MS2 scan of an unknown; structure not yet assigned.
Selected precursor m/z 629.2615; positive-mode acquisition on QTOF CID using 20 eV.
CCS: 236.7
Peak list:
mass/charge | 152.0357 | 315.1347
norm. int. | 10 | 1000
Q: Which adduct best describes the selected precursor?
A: [2M+H]+
Q: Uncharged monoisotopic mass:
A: 314.1267
Q: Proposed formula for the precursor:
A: C34H37N4O8+
Q: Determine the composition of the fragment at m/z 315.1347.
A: C17H19N2O4+
Q: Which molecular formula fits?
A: C17H18N2O4
Q: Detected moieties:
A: amide, phenol, methoxy, benzene ring, pyridine, pyrrolidine
Q: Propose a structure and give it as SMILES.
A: COc1cc(=O)[nH]cc1C(=O)N1CCCC1c1ccc(O)cc1
